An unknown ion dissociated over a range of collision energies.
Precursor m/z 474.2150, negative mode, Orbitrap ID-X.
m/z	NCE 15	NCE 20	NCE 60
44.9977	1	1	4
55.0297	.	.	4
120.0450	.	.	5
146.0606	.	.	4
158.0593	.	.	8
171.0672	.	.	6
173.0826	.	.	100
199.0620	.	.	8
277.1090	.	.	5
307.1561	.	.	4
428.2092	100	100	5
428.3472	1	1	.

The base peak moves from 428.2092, C25H26N5O2-, at the lowest energy to 173.0826, C9H9N4-, at the highest.
- In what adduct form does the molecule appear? [M+HCOO]-
- Chemical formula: C25H27N5O2
- Best-matching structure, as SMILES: Cn1cnnc1-c1cccc(NC(=O)C2CC3CCCCC3N2C(=O)c2ccccc2)c1
